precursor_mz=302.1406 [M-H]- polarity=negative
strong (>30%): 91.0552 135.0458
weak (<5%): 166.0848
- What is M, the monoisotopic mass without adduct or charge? 303.1471
- Candidate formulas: C12H24F3NO2S (-0.4 ppm), C14H22FNO5 (-1.1 ppm), C10H18F5N5 (-1.2 ppm), C17H21NO4 (+2.7 ppm), C7H20ClF2N9 (-6.4 ppm); 23 CHNOPSFCl formulas within 10 ppm
- Top-ranked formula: C17H21NO4
- Which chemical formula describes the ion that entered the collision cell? C17H20NO4-
- Note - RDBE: 8
- Proposed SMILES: O=C(Cc1ccc(C(=O)O)cc1)NC1CC2CCC(C1)C2O
- Which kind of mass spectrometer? Bruker timsTOF Pro 2
- Energy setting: 40 eV
- CCS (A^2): 178.3
